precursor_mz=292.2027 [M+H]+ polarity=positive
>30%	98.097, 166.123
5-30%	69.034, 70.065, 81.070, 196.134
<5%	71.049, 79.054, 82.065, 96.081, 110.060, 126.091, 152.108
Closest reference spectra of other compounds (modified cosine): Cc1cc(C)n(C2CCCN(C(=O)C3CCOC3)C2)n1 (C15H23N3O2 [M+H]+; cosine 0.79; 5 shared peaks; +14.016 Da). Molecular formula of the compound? C16H25N3O2. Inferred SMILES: Cc1cc(C)n(CC2CCCCN2C(=O)C2CCOC2)n1. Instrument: Bruker timsTOF Pro 2. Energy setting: 60 eV. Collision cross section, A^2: 167.5.
